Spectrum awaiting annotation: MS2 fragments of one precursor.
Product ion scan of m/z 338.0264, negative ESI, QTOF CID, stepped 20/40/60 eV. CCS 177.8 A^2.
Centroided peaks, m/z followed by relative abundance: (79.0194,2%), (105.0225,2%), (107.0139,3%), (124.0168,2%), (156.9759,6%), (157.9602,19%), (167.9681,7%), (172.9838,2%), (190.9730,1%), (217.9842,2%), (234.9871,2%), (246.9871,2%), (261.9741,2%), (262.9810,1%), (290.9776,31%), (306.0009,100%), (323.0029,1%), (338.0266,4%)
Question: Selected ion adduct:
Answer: [M-H]-
Question: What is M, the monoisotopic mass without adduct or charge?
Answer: 339.0332
Question: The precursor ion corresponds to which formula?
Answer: C15H13ClNO4S-
Question: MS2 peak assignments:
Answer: 306.0009 C14H9ClNO3S-, 290.9776 C13H6ClNO3S-, 167.9681 C7H3ClNS-
Question: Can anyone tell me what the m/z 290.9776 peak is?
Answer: C13H6ClNO3S-
Question: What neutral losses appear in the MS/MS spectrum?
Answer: CH4O (methanol) to 306.0009
Question: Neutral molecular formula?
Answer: C15H14ClNO4S
Question: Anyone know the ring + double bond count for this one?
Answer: 9
Question: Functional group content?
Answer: ester, amide, methoxy, thioether, benzene ring, furan, aryl chloride
Question: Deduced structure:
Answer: COC(=O)Cc1occc1C(=O)Nc1ccc(SC)c(Cl)c1
